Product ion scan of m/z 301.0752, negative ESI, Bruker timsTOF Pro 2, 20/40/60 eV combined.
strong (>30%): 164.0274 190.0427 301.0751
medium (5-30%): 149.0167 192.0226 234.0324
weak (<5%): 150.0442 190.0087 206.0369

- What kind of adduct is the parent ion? [M-H]-
- Formula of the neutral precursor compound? C16H15ClN2O2
- What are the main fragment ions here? 192.0226 C10H7ClNO-; 164.0274 C9H7ClN-; 149.0167 C9H6Cl-
- In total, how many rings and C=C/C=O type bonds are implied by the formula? 10
- Can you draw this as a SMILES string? O=C(NC1CCc2cc(Cl)ccc21)c1cc(C2CC2)no1
